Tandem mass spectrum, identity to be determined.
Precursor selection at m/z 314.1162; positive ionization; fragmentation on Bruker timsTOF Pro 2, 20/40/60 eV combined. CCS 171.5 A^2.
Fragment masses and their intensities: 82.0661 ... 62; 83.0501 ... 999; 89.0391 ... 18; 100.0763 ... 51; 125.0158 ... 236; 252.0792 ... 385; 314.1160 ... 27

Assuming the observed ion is [M+H]+, M is 314.1162 - 1.0073 = 313.1089 Da.
Of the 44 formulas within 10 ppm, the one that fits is C15H20ClNO4 (+2.7 ppm, RDBE 6).
Peak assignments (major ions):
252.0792 C13H15ClNO2+, loss of C2H6O2
125.0158 C7H6Cl+, loss of C8H15NO4; chlorobenzyl
100.0763 C5H10NO+, loss of C10H11ClO3
83.0501 C5H7O+, loss of C10H14ClNO3
82.0661 C5H8N+, loss of C10H13ClO4
Which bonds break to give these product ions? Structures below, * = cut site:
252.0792 *C1(CNC(=O)Cc2ccc(Cl)cc2)CCOC1
125.0158 *Cc1ccc(Cl)cc1
100.0763 *NCC1(*)CCOC1
83.0501 *CC1(*)CCOC1
Result: 2-(4-chlorophenyl)-N-{[3-(2-hydroxyethoxy)oxolan-3-yl]methyl}acetamide | C15H20ClNO4 | O=C(Cc1ccc(Cl)cc1)NCC1(OCCO)CCOC1
Configuration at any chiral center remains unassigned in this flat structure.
